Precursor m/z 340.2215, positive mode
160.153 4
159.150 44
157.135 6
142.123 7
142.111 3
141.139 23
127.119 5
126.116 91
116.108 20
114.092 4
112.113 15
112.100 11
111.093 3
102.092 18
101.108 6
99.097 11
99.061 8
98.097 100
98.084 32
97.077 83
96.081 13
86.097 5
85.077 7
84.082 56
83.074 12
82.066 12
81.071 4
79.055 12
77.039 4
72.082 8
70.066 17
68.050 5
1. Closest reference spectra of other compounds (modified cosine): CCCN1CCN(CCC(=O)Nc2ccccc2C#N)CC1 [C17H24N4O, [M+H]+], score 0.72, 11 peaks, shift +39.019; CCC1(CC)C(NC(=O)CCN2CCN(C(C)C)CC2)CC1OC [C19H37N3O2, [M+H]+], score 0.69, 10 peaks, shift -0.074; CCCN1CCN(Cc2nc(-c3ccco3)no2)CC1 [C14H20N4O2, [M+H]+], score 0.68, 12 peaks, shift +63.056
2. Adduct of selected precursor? [M+H]+
3. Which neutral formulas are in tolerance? C10H26FN9O3 (-0.1 ppm), C15H28F3N3O2 (+2.5 ppm), C18H27F2N3O (+5.9 ppm), C20H28F3N (-9.3 ppm), C14H34N3O2PS (+9.7 ppm); 23 CHNOPSFCl formulas within 10 ppm
4. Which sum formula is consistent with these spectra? C15H28F3N3O2
5. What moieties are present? alcohol; tertiary amine; urea; piperazine; trifluoromethyl
6. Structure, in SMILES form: CCC(C)C(NC(=O)N1CCN(CC(C)O)CC1C)C(F)(F)F
7. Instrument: Bruker timsTOF Pro 2
8. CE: 60 eV
9. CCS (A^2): 180.3
